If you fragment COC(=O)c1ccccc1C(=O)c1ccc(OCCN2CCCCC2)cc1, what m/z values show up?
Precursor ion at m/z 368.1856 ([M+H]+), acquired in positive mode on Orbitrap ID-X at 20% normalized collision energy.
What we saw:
* 368.1855 Th / 999
* 217.0662 Th / 45
* 112.1115 Th / 171
